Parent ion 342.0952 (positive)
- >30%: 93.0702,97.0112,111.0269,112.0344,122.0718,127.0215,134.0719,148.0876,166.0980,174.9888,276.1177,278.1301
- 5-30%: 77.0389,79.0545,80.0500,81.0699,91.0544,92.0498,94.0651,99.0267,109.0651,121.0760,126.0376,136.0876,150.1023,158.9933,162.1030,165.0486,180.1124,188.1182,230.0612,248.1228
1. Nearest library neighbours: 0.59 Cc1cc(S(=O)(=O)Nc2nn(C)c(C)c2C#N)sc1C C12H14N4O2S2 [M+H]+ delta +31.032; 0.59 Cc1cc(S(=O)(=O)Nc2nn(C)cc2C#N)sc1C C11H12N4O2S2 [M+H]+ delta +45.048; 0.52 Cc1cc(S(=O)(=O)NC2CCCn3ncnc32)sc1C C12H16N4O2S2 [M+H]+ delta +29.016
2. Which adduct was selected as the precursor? [M+H]+
3. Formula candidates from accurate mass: C8H16ClF4N5O3 (+0.4 ppm), C11H12FN7O5 (-1.4 ppm), C14H19N3O3S2 (+3.3 ppm), C13H21ClFNO4S (+4.5 ppm), C13H14F2N5O2P (+7.6 ppm); 81 CHNOPSFCl formulas within 10 ppm
4. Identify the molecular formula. C14H19N3O3S2
5. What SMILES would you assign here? Cc1cc(S(=O)(=O)Nc2cc(C3CCOCC3)[nH]n2)sc1C
6. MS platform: Bruker timsTOF Pro 2
7. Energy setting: 40 eV
8. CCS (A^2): 182.9
